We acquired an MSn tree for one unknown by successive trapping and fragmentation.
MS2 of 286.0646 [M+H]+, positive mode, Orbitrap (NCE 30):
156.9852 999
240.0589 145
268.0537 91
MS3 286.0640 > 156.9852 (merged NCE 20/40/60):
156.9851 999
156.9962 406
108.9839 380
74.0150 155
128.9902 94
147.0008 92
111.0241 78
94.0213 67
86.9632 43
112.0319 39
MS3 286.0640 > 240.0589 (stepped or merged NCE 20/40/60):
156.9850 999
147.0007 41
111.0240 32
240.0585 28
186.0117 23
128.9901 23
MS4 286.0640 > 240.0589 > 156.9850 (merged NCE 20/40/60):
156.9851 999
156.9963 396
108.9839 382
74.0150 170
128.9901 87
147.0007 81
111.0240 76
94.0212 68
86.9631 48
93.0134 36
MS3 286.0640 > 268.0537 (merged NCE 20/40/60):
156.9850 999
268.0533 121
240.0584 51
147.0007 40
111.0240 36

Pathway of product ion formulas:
C13H14ClFNO3+ -(C6H11NO2)-> C7H3ClFO+
C13H14ClFNO3+ -(CH2O2)-> C12H12ClFNO+ -(C5H9N)-> C7H3ClFO+
C13H14ClFNO3+ -(H2O)-> C13H12ClFNO2+
Q: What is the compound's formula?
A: C13H13ClFNO3
Q: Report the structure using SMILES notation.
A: C(=O)(c1cc(Cl)ccc1F)N1CCCC(C(=O)O)C1
